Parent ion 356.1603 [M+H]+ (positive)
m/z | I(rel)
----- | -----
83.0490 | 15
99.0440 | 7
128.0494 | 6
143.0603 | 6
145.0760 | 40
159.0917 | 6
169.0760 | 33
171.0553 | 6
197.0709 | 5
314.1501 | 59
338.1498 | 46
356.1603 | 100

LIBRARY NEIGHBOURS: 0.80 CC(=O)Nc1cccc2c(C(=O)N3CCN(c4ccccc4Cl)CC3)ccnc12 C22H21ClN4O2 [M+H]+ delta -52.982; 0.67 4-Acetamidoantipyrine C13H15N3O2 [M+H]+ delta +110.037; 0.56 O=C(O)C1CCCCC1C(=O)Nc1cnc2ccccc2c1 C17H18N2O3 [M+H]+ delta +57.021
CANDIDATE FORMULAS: C19H21N3O4 (-0.5 ppm), C14H21F4N3O3 (+3.2 ppm), C12H23F6N3S (+3.8 ppm), C12H18FN9O3 (+3.8 ppm); 29 CHNOPSFCl formulas within 5 ppm
FORMULA: C19H21N3O4
PRECURSOR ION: C19H22N3O4+
CLASS: Organoheterocyclic compounds / Quinolines and derivatives
SMILES: CC(=O)Nc1cccc2c(C(=O)N3CCC4(CC3)OCCO4)ccnc12
NAME: N-(4-{1,4-DIOXA-8-AZASPIRO[4.5]DECANE-8-CARBONYL}QUINOLIN-8-YL)ACETAMIDE
INSTRUMENT: Orbitrap ID-X, MSn scans merged into one pseudo-MS2
COLLISION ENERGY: NCE 20/30/40/45/60 merged
